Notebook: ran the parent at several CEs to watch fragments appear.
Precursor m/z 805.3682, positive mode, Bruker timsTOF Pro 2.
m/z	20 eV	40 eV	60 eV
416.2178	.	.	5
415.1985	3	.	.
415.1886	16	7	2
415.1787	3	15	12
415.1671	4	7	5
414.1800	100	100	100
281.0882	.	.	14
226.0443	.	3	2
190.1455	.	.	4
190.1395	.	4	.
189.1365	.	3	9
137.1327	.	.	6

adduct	[2M+Na]+
fragments	414.1800 C23H25N3NaO3+
formula	C23H25N3O3
smiles	COc1ccc2nc(C(=O)NCC(O)CN3CCc4ccccc4C3)ccc2c1
